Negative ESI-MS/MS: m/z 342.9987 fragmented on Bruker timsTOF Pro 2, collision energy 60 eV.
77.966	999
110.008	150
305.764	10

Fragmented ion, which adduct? [M-H]-
Formula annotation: C13H13ClN2O3S2
Precursor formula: C13H12ClN2O3S2-
What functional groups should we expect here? amide; sulfonamide; benzene ring; thiophene; aryl chloride
Elucidated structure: Cc1ccc(C(=O)NCc2ccc(S(N)(=O)=O)s2)c(Cl)c1
Compound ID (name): 2-chloro-4-methyl-N-[(5-sulfamoylthiophen-2-yl)methyl]benzamide
